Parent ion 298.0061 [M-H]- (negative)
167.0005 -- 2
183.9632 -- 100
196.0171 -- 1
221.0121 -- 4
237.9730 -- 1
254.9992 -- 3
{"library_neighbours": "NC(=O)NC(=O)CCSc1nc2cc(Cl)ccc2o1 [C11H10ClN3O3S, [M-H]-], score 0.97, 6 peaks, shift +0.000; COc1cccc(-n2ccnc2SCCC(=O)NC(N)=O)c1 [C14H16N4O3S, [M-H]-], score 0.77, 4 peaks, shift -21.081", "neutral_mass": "299.0131", "formula": "C11H10ClN3O3S", "neutral_losses": "CHNO (isocyanic acid) to 254.9992", "smiles": "NC(=O)NC(=O)CCSc1nc2ccc(Cl)cc2o1", "instrument": "Bruker timsTOF Pro 2", "collision_energy": "20 eV", "ccs": "181.0"}
